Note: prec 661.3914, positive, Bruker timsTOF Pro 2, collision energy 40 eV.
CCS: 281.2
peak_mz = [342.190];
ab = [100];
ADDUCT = [2M+Na]+
NEUTRAL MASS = 319.2008
FORMULA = C16H25N5O2
RDBE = 7
